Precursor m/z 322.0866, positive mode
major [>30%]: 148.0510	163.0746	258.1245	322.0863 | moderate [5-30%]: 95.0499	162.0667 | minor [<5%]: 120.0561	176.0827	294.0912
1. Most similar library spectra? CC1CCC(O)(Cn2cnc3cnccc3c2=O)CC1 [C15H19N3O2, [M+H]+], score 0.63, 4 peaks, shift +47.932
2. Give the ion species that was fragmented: [M+H]+
3. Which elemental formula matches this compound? C14H15N3O4S
4. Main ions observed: 162.0667 C8H8N3O+, 148.0510 C7H6N3O+, 95.0499 C6H7O+
5. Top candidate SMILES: Cc1cc(S(=O)(=O)N2c3ncccc3NC(=O)C2C)c(C)o1
6. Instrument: Bruker timsTOF Pro 2
7. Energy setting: 20 eV
8. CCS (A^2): 167.7
